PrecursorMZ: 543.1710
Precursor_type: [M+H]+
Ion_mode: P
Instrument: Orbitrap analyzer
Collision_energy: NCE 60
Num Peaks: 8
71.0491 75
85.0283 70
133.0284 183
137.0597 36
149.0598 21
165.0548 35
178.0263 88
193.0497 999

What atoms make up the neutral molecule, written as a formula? C24H30O14
Write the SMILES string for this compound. COc1cc2ccc(=O)oc2cc1OC1OC(COC2OC(C)C(O)C(O)C2O)C(O)C(OC(C)=O)C1O
